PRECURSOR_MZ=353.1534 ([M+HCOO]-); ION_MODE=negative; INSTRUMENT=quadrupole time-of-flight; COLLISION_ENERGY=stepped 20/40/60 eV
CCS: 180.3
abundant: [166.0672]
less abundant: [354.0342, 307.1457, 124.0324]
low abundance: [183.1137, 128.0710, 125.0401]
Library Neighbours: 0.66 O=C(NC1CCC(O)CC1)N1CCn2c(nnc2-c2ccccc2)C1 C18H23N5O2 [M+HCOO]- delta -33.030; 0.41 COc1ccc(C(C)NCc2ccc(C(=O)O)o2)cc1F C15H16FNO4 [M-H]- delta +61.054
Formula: C16H21FN2O3
Neutral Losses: CH2O2 (formic acid from the adduct) to 307.1457
Smiles: CC1(C)COCC1NC(=O)N1CCOc2cc(F)ccc2C1
